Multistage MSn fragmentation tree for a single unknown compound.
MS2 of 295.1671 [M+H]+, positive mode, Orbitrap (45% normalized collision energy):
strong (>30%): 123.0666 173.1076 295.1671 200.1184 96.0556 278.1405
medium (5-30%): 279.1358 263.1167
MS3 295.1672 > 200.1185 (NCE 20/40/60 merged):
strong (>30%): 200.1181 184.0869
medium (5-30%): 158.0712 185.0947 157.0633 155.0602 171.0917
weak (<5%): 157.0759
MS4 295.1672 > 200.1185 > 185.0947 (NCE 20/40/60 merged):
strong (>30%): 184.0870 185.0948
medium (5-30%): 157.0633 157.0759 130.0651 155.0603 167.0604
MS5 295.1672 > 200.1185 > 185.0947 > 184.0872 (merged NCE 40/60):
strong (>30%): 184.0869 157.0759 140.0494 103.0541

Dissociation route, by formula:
C16H19N6+ -(C4H5N3)-> C12H14N3+ -(CH3)-> C11H11N3+ -(H)-> C11H10N3+
1. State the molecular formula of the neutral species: C16H18N6
2. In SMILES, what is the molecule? CC(C)c1ccc2ncnc(NCc3nccc(N)n3)c2c1
